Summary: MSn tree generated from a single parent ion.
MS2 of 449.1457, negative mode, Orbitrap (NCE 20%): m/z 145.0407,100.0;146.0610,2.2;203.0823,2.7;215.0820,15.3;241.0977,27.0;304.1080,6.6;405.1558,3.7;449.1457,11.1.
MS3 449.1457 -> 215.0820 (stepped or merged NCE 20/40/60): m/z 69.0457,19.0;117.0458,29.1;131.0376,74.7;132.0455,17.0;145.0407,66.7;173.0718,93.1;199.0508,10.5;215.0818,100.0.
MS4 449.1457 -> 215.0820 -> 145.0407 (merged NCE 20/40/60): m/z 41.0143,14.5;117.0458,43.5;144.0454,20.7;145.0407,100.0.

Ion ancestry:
C23H21N4O6- -(C11H10N2O4)-> C12H11N2O2- -(C4H6O)-> C8H5N2O-
- Ion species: [M-H]-
- Neutral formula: C23H22N4O6
- Any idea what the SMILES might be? CC1(C)C(=O)N2c3ccccc3C(O)(CC(C(=O)O)n3cnc4ccccc4c3=O)C2N1O
